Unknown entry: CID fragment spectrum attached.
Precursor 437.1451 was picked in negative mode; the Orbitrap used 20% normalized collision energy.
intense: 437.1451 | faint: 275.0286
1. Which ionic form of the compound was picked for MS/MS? [M-H]-
2. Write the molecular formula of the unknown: C23H23FN4O2S
3. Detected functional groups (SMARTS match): amide; aniline nitrogen; benzene ring; piperazine; thiazole; aryl fluoride
4. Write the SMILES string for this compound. O=C(Nc1nc(CCC(=O)N2CCN(c3ccccc3)CC2)cs1)c1ccc(F)cc1
